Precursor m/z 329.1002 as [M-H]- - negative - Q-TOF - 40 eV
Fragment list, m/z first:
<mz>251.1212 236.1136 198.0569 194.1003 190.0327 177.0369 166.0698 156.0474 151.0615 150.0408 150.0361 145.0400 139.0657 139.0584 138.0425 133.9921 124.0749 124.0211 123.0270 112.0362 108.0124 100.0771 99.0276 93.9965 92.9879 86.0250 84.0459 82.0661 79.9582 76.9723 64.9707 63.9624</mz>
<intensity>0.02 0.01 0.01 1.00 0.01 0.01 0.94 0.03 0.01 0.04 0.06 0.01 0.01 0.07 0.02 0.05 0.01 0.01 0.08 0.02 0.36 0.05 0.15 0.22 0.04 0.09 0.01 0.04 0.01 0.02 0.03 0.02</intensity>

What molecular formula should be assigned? C14H22N2O3S2. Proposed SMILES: CNS(=O)(=O)CC(=O)N(Cc1cc2c(s1)CCC2)C(C)C.
